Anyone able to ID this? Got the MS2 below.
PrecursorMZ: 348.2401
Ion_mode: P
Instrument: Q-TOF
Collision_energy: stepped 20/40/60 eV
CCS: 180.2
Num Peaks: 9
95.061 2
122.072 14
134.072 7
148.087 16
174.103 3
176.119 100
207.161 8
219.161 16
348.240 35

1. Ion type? [M+H]+
2. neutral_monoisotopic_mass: 347.2321
3. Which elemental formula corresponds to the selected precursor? C18H30N5O2+
4. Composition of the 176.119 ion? C10H14N3+
5. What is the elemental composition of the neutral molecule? C18H29N5O2
6. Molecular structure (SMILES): Cc1ccc(N2CCCC(N(C)CCC(=O)N3CCOCC3)C2)nn1
7. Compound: 3-{methyl[1-(6-methylpyridazin-3-yl)piperidin-3-yl]amino}-1-(morpholin-4-yl)propan-1-one
